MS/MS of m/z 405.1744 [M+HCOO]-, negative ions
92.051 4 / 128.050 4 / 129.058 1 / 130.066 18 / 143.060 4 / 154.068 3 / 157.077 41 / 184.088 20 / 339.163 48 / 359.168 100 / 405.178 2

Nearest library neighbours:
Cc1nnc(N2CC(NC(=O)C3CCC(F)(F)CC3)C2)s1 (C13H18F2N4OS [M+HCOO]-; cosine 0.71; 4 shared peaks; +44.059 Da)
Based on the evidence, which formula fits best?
C19H22F2N4O
Number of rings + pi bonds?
10
Structure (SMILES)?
O=C(NC1CCC(C(F)F)CC1)N1Cc2cnn(-c3ccccc3)c2C1
Which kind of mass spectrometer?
Bruker timsTOF Pro 2
CE:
stepped 20/40/60 eV
CCS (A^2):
198.3
